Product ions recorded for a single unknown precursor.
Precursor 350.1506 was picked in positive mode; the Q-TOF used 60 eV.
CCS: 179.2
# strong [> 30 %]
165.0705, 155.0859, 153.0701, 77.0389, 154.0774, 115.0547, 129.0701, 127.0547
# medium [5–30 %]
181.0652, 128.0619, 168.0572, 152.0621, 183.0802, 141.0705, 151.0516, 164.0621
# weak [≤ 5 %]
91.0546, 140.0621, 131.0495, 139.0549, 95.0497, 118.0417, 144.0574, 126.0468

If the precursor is [M+H]+, then M = 350.1506 - 1.0073 = 349.1433 Da.
Of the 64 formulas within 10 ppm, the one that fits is C20H19N3O3 (+2.0 ppm, RDBE 13).
Annotated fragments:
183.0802 C13H11O+, loss of C7H9N3O2
181.0652 C13H9O+, loss of C7H11N3O2
165.0705 C13H9+, loss of C7H11N3O3
155.0859 C12H11+, loss of C8H9N3O3
154.0774 C12H10+, loss of C8H10N3O3
153.0701 C12H9+, loss of C8H11N3O3
152.0621 C12H8+, loss of C8H12N3O3
141.0705 C11H9+, loss of C9H11N3O3
77.0389 C6H5+, loss of C14H15N3O3; phenyl
Verdict: 5,6-dimethyl-3-oxo-N-[(2-phenoxyphenyl)methyl]-2,3-dihydropyridazine-4-carboxamide, formula C20H19N3O3, SMILES Cc1n[nH]c(=O)c(C(=O)NCc2ccccc2Oc2ccccc2)c1C.
